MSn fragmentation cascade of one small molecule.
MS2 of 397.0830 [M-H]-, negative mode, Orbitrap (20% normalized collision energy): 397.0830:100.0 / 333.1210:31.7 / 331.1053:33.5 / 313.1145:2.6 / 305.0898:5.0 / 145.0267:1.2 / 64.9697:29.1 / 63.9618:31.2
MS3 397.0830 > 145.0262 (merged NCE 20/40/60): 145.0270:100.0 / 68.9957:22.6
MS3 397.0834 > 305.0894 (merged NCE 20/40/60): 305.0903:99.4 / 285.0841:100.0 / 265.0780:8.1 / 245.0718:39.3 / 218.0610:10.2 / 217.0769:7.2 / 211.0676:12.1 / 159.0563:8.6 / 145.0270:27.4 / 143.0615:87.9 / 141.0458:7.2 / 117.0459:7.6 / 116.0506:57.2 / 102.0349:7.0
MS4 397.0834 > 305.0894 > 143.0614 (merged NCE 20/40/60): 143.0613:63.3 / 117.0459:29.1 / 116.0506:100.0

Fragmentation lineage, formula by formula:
C18H16F3N2O3S- -(C11H12N2O3S)-> C7H4F3-
C18H16F3N2O3S- -(C2H4O2S)-> C16H12F3N2O- -(C7H5F3O)-> C9H7N2-
{"formula": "C18H17F3N2O3S", "smiles": "O=C(Nc1ccc(N2CCCCS2(=O)=O)cc1)c1ccccc1C(F)(F)F"}
